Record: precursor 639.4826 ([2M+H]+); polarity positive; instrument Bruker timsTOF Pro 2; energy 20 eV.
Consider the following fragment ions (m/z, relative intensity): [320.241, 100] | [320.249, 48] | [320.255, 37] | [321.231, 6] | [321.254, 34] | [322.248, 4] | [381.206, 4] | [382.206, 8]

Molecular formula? C17H29N5O.
